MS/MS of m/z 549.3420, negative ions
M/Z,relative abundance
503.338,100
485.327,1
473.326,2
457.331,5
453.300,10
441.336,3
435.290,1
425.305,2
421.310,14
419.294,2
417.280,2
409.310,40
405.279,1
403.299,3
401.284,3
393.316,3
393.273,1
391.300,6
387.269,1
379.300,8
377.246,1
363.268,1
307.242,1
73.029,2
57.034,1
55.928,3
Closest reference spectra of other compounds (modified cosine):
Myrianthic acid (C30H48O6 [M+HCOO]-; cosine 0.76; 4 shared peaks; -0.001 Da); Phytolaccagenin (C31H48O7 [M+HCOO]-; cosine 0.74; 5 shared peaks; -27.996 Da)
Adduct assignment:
[M+HCOO]-
Anyone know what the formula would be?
C30H48O6
Precursor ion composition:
C31H49O8-
Top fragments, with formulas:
503.338 C30H47O6-, 453.300 C29H41O4-, 421.310 C29H41O2-, 409.310 C28H41O2-, 379.300 C27H39O-
Losses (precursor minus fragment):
CH2O2 (formic acid from the adduct) to 503.338
NPClassifier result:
Terpenoids / Triterpenoids / Oleanane triterpenoids
Give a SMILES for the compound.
CC12CC(O)C(O)C(C)(CO)C1CCC1(C)C2CC=C2C3C(O)C(C)(C)CCC3(C(=O)O)CCC21C
So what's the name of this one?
arjungenin
Organisms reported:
Vochysia divergens, Terminalia engleri, Terminalia chebula and 10 more
MS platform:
Orbitrap ID-X
Which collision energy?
stepped or merged NCE 15/20/60
